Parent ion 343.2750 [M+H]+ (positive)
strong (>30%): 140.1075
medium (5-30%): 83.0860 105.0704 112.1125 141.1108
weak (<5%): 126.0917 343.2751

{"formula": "C22H34N2O", "fragments": "140.1075 C8H14NO+; 112.1125 C7H14N+; 105.0704 C8H9+", "rdbe": "7", "groups": "amide; tertiary amine; benzene ring; piperidine", "smiles": "Cc1cccc(C2(CNC(=O)C3CCN(C)C(C)C3)CCCCC2)c1", "instrument": "Bruker timsTOF Pro 2", "collision_energy": "40 eV", "ccs": "187.1"}
